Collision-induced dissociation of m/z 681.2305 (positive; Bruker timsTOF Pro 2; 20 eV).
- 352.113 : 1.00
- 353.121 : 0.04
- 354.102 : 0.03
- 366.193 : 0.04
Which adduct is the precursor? [2M+Na]+
State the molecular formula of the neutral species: C17H19N3O2S
